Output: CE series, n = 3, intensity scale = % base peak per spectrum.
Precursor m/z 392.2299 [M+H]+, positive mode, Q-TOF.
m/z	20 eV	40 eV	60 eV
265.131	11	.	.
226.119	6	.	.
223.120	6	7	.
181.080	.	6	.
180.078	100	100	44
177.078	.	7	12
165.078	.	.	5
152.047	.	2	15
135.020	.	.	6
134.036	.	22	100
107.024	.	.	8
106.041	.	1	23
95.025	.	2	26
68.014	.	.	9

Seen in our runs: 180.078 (C8H10N3O2+) tops the low-energy scan, 134.036 (C6H4N3O+) tops the high-energy scan.
FRAGMENTS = 265.131 C12H17N4O3+; 180.078 C8H10N3O2+; 177.078 C8H9N4O+; 152.047 C6H6N3O2+; 134.036 C6H4N3O+; 106.041 C5H4N3+; 95.025 C4H3N2O+
FORMULA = C19H29N5O4
SMILES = O(CC)C(Cn1ncc(C(=O)N2CCOCC2c2cccn2C)c1N)OCC
